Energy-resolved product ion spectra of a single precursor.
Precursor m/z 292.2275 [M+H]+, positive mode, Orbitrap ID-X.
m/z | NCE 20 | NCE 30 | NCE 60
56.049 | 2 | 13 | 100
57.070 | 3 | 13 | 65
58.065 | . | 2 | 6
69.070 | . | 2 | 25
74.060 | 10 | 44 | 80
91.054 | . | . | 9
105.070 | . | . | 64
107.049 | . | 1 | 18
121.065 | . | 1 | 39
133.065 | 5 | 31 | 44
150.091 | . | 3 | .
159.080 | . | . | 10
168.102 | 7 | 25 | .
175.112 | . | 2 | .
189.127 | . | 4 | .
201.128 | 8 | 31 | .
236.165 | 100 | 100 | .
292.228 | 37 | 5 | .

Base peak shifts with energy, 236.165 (C14H22NO2+) first, then 56.049 (C3H6N+) at the top of the ramp.
fragments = 236.165 C14H22NO2+, 201.128 C14H17O+, 168.102 C9H14NO2+, 133.065 C9H9O+, 121.065 C8H9O+, 107.049 C7H7O+, 105.070 C8H9+, 74.060 C3H8NO+
formula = C18H29NO2
class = Benzenoids / Phenol ethers
smiles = CC(C)(C)NCC(O)COc1ccccc1C1CCCC1
name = penbutolol
